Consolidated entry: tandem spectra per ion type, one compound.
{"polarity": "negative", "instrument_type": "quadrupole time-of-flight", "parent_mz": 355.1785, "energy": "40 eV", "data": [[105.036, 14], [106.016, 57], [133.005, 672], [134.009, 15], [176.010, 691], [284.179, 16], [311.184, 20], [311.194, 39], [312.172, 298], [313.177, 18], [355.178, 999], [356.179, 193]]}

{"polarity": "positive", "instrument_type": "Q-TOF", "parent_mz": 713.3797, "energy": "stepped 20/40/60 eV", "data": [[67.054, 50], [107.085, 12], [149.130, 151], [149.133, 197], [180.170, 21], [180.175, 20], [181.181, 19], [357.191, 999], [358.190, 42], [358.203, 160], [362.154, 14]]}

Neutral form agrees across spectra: 356.1858 from 355.1785 as [M-H]-; 356.1862 from 713.3797 as [2M+H]+.
FORMULA: C19H24N4O3
FRAGMENTS: from the [2M+H]+ precursor, 357.191 C19H25N4O3+, 149.133 C11H17+
SMILES: CN(CC12CC3CC(CC(C3)C1)C2)C(=O)Cn1c(=O)[nH]cc(C#N)c1=O
